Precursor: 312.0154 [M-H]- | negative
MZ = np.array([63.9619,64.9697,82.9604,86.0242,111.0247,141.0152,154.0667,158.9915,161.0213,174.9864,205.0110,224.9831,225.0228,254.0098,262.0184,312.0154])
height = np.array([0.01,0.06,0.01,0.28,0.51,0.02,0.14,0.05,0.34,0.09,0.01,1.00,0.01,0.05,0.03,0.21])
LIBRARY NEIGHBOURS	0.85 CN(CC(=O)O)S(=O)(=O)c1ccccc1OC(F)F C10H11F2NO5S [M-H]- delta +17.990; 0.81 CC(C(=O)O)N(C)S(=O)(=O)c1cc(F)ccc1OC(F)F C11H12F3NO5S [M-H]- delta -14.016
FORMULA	C10H10F3NO5S
GROUPS	carboxylic acid, sulfonamide, benzene ring, aryl fluoride
SMILES	CN(CC(=O)O)S(=O)(=O)c1cc(F)ccc1OC(F)F
NAME	2-[N-methyl-2-(difluoromethoxy)-5-fluorobenzenesulfonamido]acetic acid
INSTRUMENT	Orbitrap ID-X
COLLISION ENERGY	NCE 20
